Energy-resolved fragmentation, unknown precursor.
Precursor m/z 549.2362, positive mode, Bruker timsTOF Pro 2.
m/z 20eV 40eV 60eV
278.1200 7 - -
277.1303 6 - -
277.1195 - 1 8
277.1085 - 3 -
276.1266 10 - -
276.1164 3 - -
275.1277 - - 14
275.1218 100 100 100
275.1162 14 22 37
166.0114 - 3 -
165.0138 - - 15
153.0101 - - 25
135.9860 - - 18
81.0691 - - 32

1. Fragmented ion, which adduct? [2M+H]+
2. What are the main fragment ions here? 275.1218 C15H19N2OS+; 153.0101 C6H5N2OS+; 135.9860 C6H2NOS+; 81.0691 C6H9+
3. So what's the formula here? C15H18N2OS
4. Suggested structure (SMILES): N#Cc1ccsc1C(=O)N1CCC2(CCCCC2)C1
